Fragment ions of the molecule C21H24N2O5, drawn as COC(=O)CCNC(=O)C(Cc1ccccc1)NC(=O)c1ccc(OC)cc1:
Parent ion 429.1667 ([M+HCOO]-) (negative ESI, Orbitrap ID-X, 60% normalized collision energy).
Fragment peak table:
+++ over 30%: 41.998; 44.998; 150.055. ++ 5 to 30%: 146.060; 191.045. + up to 5%: 73.029.
